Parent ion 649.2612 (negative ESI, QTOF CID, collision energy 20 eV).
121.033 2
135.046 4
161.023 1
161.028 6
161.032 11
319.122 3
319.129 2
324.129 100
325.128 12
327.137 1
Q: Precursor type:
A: [2M-H]-
Q: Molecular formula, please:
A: C16H23NO4S
Q: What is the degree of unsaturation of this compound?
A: 6
Q: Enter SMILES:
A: CC(C)CS(=O)(=O)CC(=O)N1CCC(C)c2cccc(O)c21
